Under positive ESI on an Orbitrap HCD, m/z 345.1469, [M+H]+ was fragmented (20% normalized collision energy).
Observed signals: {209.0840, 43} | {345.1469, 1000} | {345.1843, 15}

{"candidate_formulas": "C17H25ClO5 (+1.7 ppm), C18H21ClN4O (-2.2 ppm), C11H26ClN4O4P (+4.7 ppm); 37 CHNOPSFCl formulas within 5 ppm", "formula": "C18H21ClN4O", "fragments": "209.0840 C11H14ClN2+", "smiles": "O=c1ccc(C2CC2)nn1CC1CCN(c2ccncc2Cl)CC1"}
